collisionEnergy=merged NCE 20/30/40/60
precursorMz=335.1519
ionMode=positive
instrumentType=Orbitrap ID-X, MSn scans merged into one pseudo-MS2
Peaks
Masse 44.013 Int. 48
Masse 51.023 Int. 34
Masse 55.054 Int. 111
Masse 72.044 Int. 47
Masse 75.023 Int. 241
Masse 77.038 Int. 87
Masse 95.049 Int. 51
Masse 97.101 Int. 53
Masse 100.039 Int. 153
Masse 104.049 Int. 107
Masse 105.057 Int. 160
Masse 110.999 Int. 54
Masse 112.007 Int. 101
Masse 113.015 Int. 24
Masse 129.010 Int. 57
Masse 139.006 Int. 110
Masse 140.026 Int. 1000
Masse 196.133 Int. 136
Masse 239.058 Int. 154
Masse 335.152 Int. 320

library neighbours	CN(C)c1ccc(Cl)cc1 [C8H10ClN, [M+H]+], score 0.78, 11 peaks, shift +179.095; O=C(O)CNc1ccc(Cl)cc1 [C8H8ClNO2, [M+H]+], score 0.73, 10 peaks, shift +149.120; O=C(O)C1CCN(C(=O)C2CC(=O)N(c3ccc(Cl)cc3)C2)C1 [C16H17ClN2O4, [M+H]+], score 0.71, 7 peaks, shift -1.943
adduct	[M+H]+
neutral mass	334.1448
formula	C18H23ClN2O2
smiles	N1(c2ccc(Cl)cc2)CC(C(=O)NC2CCC(C)CC2)CC1=O
